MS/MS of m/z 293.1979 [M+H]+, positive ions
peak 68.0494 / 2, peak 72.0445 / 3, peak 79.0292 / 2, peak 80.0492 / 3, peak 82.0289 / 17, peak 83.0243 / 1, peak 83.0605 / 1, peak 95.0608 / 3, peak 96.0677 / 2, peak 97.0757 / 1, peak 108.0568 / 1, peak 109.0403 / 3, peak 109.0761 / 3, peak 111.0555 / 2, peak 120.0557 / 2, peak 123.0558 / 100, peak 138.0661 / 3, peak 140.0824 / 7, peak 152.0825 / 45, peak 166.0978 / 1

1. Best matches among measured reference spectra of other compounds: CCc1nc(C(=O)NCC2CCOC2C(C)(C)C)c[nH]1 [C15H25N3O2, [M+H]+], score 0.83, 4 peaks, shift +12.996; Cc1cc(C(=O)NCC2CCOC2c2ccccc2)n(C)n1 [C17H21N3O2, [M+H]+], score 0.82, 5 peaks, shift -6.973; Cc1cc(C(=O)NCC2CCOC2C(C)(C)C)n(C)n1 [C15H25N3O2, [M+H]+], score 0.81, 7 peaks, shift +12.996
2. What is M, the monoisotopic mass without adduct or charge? 292.1899
3. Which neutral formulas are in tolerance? C8H24N10S (0.0 ppm), C15H24N4O2 (+2.4 ppm), C15H32OS2 (+4.0 ppm), C8H21FN10O (+7.7 ppm); 10 CHNOPSFCl formulas within 10 ppm
4. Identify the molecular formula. C15H24N4O2
5. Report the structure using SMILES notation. COc1nc(C)cc(NCCC(=O)NC2CCCCC2)n1
6. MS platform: Bruker timsTOF Pro 2
7. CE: 60 eV
8. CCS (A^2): 179.8
